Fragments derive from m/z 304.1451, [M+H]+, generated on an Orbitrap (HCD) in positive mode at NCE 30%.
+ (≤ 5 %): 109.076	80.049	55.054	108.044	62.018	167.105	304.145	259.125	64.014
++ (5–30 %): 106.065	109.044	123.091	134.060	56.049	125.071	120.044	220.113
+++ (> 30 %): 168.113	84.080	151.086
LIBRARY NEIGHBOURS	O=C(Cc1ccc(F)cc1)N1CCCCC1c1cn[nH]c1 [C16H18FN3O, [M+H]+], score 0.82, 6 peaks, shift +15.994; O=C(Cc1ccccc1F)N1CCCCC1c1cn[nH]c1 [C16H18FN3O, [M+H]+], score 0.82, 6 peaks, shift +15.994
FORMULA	C16H18FN3O2
SMILES	Nc1cc(C2CCN(C(=O)Cc3cccc(F)c3)CC2)no1
NAME	1-[4-(5-AMINO-1,2-OXAZOL-3-YL)PIPERIDIN-1-YL]-2-(3-FLUOROPHENYL)ETHAN-1-ONE
